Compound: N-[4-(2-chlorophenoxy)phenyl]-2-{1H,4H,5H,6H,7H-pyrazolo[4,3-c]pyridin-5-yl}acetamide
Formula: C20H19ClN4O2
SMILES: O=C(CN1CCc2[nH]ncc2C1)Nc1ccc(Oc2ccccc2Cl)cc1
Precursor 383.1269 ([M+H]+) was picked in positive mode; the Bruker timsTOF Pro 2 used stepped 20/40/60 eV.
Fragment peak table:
high: 124.088 / 136.088 / 232.053 / 383.128. mid: 95.062 / 107.061 / 109.077 / 289.075.
CCS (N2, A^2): 196.5
